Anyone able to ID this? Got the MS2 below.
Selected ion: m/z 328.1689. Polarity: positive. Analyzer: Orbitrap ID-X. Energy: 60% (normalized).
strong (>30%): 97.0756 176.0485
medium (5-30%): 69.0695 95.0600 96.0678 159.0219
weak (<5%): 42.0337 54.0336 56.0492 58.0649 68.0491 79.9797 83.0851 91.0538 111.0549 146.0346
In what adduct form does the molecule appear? [M+H]+
Chemical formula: C15H25N3O3S
Output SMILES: Cc1nn(C)cc1S(=O)(=O)NC(=O)CC1CCC(C)(C)CC1
